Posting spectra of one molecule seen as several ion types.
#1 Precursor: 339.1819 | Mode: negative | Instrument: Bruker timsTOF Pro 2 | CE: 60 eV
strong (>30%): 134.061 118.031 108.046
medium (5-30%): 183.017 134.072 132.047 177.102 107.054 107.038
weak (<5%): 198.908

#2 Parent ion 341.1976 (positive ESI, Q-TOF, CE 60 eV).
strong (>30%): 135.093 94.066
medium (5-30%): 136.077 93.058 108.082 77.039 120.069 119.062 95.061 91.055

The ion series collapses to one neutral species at 340.1892 from 339.1819 as [M-H]-; 340.1903 from 341.1976 as [M+H]+.
1. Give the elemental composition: C19H24N4O2
2. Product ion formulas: from the [M+H]+ precursor, 136.077 C8H10NO+, 135.093 C8H11N2+, 108.082 C7H10N+, 94.066 C6H8N+, 93.058 C6H7N+
3. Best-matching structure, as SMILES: Cn1ncc2c1CC(C(=O)N1CCN(c3ccccc3O)CC1)CC2
